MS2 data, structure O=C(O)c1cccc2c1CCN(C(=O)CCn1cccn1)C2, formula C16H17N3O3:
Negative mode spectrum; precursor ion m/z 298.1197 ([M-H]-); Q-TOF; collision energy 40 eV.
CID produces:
67.032=71(C3H3N2-) 94.031=3 121.040=100(C6H5N2O-) 130.066=5(C9H8N-) 133.066=9(C9H9O-) 208.090=2(C13H10N3-) 226.098=6(C13H12N3O-)
Ion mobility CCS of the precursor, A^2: 177.7
